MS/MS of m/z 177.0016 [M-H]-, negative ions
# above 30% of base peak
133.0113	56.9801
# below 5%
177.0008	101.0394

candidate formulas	C9H6O2S (+0.1 ppm), C4H7ClN4S (+5.0 ppm)
formula	C9H6O2S
class	Organoheterocyclic compounds > Benzothiophenes > 1-benzothiophenes
smiles	O=C(O)c1cc2ccccc2s1
instrument	Orbitrap ID-X, MSn scans merged into one pseudo-MS2
collision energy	NCE 15/20/40/60 merged
